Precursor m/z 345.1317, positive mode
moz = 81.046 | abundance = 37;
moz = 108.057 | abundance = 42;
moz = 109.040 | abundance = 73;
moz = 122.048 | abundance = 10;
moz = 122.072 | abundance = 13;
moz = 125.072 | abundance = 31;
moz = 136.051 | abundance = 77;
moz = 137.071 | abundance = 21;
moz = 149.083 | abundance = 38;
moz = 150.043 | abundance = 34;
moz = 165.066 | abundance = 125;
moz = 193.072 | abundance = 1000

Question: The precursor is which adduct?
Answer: [M+H]+
Question: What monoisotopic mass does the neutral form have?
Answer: 344.1233
Question: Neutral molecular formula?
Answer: C15H16N6O4
Question: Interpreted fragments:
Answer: 193.072 C8H9N4O2+, 165.066 C8H9N2O2+, 149.083 C7H9N4+, 125.072 C6H9N2O+, 109.040 C5H5N2O+, 81.046 C4H5N2+
Question: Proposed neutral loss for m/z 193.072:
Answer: C7H8N2O2
Question: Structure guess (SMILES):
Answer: COc1cccc(NC(=O)Cn2cnc3c2c(=O)n(C)c(=O)n3C)n1
Question: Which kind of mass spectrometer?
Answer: Bruker timsTOF Pro 2
Question: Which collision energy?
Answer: 40 eV
Question: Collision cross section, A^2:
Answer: 178.6
